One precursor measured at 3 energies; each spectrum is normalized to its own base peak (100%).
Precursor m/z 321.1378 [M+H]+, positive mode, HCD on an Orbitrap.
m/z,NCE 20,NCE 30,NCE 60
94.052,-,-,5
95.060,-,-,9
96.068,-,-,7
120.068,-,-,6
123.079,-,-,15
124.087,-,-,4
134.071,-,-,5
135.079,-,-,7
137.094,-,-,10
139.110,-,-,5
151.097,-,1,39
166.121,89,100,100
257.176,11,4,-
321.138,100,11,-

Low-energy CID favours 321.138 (C15H21N4O2S+), whereas high-energy CID favours 166.121 (C8H14N4+).
1. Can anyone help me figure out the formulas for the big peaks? 166.121 C8H14N4+, 151.097 C7H11N4+, 137.094 C7H11N3+, 123.079 C6H9N3+
2. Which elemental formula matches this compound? C15H20N4O2S
3. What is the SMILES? Cc1nc(N(C)C)nc(C)c1NS(=O)(=O)Cc1ccccc1
